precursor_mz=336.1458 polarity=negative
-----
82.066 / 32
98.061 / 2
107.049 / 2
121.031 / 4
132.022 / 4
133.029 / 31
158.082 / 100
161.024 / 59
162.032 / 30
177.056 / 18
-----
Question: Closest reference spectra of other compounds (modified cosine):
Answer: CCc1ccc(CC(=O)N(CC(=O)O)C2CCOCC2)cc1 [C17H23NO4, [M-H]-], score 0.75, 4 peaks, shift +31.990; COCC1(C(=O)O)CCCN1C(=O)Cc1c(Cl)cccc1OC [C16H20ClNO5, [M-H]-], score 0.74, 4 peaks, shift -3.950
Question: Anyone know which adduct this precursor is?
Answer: [M-H]-
Question: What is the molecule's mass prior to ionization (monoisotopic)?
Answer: 337.1525
Question: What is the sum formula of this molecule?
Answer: C17H23NO6
Question: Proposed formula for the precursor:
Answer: C17H22NO6-
Question: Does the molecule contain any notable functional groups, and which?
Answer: carboxylic acid; amide; methoxy; benzene ring; pyrrolidine
Question: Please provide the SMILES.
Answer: COCC1(C(=O)O)CCCN1C(=O)Cc1c(OC)cccc1OC
Question: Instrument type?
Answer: Bruker timsTOF Pro 2
Question: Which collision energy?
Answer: 40 eV
Question: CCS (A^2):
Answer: 178.1
